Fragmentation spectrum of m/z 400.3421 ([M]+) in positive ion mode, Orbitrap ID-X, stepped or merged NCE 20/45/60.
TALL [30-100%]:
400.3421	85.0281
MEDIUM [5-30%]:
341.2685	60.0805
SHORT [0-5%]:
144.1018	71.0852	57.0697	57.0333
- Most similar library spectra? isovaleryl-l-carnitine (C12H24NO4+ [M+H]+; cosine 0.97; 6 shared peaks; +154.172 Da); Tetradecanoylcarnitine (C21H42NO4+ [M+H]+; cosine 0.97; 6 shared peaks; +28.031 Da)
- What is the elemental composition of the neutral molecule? C23H46NO4+
- Is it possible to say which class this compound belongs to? Fatty Acyls / Fatty acid esters
- Annotated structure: CCCCCCCCCCCCCCCC(=O)OC(CC(=O)O)C[N+](C)(C)C
- Compound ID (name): Palmitoylcarnitine
